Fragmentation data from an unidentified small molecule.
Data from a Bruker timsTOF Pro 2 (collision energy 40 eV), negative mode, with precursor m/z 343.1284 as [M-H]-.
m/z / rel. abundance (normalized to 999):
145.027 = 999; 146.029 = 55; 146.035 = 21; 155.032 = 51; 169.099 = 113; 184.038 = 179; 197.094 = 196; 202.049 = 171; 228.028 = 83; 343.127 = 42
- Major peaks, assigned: 202.049 C9H7F3NO-, 197.094 C9H13N2O3-, 184.038 C9H5F3N-, 169.099 C8H13N2O2-, 145.027 C7H4F3-
- Predicted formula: C16H19F3N2O3
- What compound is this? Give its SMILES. c1cc(C(=O)NCC(=O)NCCC2CCCO2)ccc1C(F)(F)F
